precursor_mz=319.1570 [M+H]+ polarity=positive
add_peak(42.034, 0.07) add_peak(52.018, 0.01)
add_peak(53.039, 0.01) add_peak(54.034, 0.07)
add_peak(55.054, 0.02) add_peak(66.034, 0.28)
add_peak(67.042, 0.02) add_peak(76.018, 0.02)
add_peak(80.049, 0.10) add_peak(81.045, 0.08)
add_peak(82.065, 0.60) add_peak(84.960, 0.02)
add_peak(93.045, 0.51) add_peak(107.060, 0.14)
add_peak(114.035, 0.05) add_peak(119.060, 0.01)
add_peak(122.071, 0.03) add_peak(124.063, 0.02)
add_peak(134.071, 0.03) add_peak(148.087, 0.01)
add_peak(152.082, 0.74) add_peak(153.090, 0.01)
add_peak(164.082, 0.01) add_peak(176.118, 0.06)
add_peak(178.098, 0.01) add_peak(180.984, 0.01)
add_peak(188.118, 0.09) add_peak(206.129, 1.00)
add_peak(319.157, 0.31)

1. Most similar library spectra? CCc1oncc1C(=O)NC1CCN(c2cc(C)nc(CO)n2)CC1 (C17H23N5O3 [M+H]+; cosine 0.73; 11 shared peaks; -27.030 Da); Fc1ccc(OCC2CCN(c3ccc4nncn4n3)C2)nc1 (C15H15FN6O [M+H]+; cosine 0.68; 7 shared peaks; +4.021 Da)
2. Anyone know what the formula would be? C16H19FN4O2
3. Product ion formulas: 206.129 C11H16N3O+, 152.082 C7H10N3O+, 93.045 C5H5N2+, 82.065 C5H8N+, 66.034 C4H4N+
4. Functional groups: alcohol; pyridine; piperidine; pyrimidine; aryl fluoride
5. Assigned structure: c1cnc(OC2CCN(c3cc(C)nc(CO)n3)CC2)c(F)c1
6. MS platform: Orbitrap ID-X, MSn scans merged into one pseudo-MS2
7. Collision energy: NCE 20/30/40/60 merged
